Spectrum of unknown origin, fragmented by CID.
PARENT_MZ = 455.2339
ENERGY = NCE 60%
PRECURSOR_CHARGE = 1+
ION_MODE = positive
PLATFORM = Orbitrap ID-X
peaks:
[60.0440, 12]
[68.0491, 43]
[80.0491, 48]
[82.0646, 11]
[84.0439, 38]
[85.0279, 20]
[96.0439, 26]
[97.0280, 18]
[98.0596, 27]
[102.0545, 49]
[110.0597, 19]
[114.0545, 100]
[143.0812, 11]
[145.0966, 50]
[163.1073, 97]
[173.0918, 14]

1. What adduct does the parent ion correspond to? [M+H]+
2. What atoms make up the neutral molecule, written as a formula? C17H34N4O10
3. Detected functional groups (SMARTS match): alcohol, primary amine, glycoside
4. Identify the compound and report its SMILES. C1(N)CC(N)C(OC2OC(CN)C(O)C(O)C2N)C(OC2OC(CO)C(O)C2O)C1O
5. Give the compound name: ribostamycin
